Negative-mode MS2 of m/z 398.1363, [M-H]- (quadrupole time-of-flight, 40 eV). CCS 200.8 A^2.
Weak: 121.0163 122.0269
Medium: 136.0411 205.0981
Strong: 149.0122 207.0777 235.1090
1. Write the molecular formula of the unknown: C20H21N3O6
2. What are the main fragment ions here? 235.1090 C12H15N2O3-; 207.0777 C10H11N2O3-; 205.0981 C11H13N2O2-; 149.0122 C7H3NO3-; 136.0411 C7H6NO2-
3. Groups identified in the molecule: amide; nitro; benzene ring
4. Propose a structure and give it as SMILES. C(=O)(CN(CC)C(=O)Cc1ccccc1[N+](=O)[O-])Nc1ccc2c(c1)OCCO2
